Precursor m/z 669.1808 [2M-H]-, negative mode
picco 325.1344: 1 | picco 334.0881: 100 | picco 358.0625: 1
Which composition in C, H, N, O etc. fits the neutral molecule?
C15H17N3O4S
Instrument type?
Bruker timsTOF Pro 2
Collision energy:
20 eV
Collision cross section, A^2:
244.2
